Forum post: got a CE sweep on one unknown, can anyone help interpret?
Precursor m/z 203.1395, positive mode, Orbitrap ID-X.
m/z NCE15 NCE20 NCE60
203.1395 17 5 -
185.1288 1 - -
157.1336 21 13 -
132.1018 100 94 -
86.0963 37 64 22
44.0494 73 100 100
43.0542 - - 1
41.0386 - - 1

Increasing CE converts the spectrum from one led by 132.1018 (C6H14NO2+) to one led by 44.0494 (C2H6N+).
1. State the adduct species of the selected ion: [M+H]+
2. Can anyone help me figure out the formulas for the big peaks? 157.1336 C8H17N2O+, 132.1018 C6H14NO2+, 86.0963 C5H12N+, 44.0494 C2H6N+
3. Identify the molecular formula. C9H18N2O3
4. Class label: Carboxylic acids and derivatives / Amino acids, peptides, and analogues
5. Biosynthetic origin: Amino acids and Peptides; Small peptides; Dipeptides
6. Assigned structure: C(C(C)C)C(NC(=O)C(C)N)C(=O)O
7. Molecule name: l-alanyl-l-leucine
8. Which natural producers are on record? Streptomyces chrestomyceticus, Panax ginseng
